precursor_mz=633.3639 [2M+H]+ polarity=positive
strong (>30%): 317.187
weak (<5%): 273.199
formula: C18H24N2O3
smiles: CN(C)CCc1ccc(NC(=O)C2(C(=O)O)CC=CCC2)cc1
name: 1-({4-[2-(dimethylamino)ethyl]phenyl}carbamoyl)cyclohex-3-ene-1-carboxylic acid
instrument: Bruker timsTOF Pro 2
collision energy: 20 eV
ccs: 242.2
